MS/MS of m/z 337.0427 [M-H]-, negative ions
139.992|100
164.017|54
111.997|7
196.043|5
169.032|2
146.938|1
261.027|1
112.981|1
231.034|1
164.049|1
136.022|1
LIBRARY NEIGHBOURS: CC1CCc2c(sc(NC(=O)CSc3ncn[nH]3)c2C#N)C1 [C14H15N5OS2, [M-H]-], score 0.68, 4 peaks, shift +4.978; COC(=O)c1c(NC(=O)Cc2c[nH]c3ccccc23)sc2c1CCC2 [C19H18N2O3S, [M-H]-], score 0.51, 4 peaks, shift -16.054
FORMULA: C13H14N4O3S2
PRECURSOR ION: C13H13N4O3S2-
FRAGMENTS: 111.997 C3H2N3S-
SMILES: COC(=O)c1c(NC(=O)CSc2ncn[nH]2)sc2c1CCC2
INSTRUMENT: Orbitrap ID-X
COLLISION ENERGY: 30% (normalized)
